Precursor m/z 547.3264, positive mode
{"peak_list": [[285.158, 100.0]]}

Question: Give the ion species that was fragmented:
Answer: [2M+Na]+
Question: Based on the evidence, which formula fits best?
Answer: C15H22N2O2
Question: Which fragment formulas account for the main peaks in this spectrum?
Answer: 285.158 C15H22N2NaO2+
Question: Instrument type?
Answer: Bruker timsTOF Pro 2
Question: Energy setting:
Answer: 20 eV
Question: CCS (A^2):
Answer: 230.6
